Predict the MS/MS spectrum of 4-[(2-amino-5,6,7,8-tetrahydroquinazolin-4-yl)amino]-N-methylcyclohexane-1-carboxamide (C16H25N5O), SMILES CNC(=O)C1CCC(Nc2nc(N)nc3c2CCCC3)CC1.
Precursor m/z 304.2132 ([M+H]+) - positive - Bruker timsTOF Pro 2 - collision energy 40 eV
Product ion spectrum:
> 30 % at m/z 165.114 [C8H13N4+].
5–30 % at m/z 137.083 [C6H9N4+]; 140.108 [C8H14NO+]; 148.087 [C8H10N3+]; 304.214 [C16H26N5O+].
≤ 5 % at m/z 83.086 [C6H11+]; 273.171 [C15H21N4O+].
Collision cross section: 184.3
